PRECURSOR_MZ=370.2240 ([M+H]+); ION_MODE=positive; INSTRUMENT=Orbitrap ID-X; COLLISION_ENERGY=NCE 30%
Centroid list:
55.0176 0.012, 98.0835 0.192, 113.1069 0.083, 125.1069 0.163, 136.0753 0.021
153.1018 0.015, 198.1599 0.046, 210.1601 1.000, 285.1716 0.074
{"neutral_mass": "369.2165", "fragments": "210.1601 C11H20N3O+, 125.1069 C7H13N2+, 98.0835 C5H10N2+", "formula": "C20H27N5O2", "rdbe": "10", "groups": "amide; tertiary amine; benzene ring; piperazine", "smiles": "c1cccc(-c2noc(CCN3CCN(C(C)C(=O)NC4CC4)CC3)n2)c1"}
